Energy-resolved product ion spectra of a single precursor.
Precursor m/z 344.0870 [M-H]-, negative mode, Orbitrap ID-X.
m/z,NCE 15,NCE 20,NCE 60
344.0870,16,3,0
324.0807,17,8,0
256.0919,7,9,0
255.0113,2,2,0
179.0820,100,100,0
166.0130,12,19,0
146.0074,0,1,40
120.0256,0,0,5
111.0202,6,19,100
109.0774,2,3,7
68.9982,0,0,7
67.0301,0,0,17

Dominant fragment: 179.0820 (C9H11N2O2-) at low energy, 111.0202 (C4H3N2O2-) at high energy.
{"fragments": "324.0807 C17H14N3O2S-; 179.0820 C9H11N2O2-; 166.0130 C8H5FNS-; 146.0074 C8H4NS-; 111.0202 C4H3N2O2-; 67.0301 C3H3N2-", "formula": "C17H16FN3O2S", "smiles": "N#Cc1ccc(F)c(CSc2nc(O)cc(=O)n2C2CCCC2)c1"}
